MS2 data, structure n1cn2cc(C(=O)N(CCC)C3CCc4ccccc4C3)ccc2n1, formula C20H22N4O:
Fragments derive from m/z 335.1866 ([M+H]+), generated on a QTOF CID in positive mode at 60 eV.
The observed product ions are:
91.055   22 = C7H7+
93.045   46
96.056   18
118.040   55 = C6H4N3+
119.048   26
120.056   100 = C6H6N3+
148.051   32 = C7H6N3O+
163.062   18 = C7H7N4O+
